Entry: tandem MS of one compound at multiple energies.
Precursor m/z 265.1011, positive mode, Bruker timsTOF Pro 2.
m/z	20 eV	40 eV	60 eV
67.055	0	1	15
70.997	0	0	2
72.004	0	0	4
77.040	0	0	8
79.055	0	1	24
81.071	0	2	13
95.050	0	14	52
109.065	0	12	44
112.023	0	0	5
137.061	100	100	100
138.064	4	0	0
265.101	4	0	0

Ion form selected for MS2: [M+H]+. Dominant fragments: 137.061 C8H9O2+; 109.065 C7H9O+; 95.050 C6H7O+; 81.071 C6H9+; 79.055 C6H7+; 67.055 C5H7+. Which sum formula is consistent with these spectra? C13H16N2O2S. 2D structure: Cc1csc(CNC(=O)c2c(C)oc(C)c2C)n1.
